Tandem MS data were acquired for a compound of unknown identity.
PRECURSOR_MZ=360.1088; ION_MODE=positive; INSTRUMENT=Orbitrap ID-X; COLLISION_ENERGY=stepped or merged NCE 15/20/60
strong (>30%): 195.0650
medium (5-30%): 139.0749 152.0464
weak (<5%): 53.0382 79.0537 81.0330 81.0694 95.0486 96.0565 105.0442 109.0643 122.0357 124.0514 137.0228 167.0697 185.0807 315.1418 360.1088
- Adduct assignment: [M+H]+
- What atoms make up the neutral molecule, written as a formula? C18H17NO7
- Molecular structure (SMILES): COc1cc(C(=O)OCc2cc(-c3ccco3)on2)cc(OC)c1OC
